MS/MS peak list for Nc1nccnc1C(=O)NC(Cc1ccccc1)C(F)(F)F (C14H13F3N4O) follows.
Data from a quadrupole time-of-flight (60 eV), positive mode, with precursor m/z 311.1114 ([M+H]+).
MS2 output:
133.046 0.03, 109.045 0.19, 96.055 0.02, 94.040 1.00, 67.029 0.54
CCS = 170.2
